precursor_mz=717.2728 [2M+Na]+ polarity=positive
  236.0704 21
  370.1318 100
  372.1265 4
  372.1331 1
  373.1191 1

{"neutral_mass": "347.1416", "formula": "C16H21N5O2S", "rdbe": "9", "smiles": "CCn1c(SCc2ccc(C(N)=O)cc2)nnc1N1CCOCC1", "instrument": "Bruker timsTOF Pro 2", "collision_energy": "stepped 20/40/60 eV", "ccs": "254.1"}
